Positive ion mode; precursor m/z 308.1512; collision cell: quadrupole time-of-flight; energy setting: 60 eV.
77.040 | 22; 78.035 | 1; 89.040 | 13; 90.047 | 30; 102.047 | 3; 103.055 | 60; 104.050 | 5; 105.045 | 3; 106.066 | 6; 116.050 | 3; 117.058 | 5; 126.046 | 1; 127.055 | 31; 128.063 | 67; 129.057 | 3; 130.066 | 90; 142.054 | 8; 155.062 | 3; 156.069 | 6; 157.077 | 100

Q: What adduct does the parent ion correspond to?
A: [M+H]+
Q: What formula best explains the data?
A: C17H17N5O
Q: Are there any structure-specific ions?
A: 77.040 = phenyl
Q: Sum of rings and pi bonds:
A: 12
Q: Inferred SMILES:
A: c1cc(CNc2cccc(C(=O)NC)n2)ccc1-n1cccn1
